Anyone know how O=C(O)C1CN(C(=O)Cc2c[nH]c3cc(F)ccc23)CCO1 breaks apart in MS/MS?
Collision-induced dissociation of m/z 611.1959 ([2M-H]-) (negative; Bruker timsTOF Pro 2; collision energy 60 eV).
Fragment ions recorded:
strong (>30%): 130.0506 [C5H8NO3-]
medium (5-30%): 146.0410 [C9H5FN-] 174.0364 [C10H5FNO-] 217.0782 [C12H10FN2O-]
CCS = 227.1
